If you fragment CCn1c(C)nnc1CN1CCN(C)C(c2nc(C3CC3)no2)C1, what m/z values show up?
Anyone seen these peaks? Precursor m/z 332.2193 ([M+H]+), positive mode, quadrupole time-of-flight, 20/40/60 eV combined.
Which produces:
[111.0929,100]
[222.1727,85]
[221.1408,20]
[332.2201,14]
[154.0986,7]
[82.0666,6]
[98.0850,5]
[97.0772,4]
[96.0694,3]
